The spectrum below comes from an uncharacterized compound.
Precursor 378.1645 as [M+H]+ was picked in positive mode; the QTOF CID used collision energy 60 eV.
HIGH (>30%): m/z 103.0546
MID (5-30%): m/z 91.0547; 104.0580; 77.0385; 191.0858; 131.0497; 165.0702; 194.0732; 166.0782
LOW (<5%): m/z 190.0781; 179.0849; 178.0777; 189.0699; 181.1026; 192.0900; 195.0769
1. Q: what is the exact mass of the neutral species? 377.1562
2. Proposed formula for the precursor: C22H24N3OS+
3. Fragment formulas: 103.0546 C8H7+, 91.0547 C7H7+, 77.0385 C6H5+
4. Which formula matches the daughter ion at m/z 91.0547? C7H7+
5. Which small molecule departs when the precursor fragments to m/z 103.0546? C14H17N3OS
6. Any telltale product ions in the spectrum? 91.0547 = benzyl/tropylium; 77.0385 = phenyl
7. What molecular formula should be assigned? C22H23N3OS
8. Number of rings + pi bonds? 13
9. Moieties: amide, aniline nitrogen, benzene ring, piperazine, thiazole
10. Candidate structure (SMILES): O=C(c1ccccc1CCc1ccccc1)N1CCN(c2nccs2)CC1
